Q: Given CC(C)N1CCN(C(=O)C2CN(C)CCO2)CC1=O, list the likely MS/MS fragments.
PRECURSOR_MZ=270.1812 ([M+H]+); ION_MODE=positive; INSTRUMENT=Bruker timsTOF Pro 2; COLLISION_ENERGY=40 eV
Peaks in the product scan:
70.0658 (20), 72.0813 (13), 100.0761 (100), 101.0711 (3), 143.1174 (7)
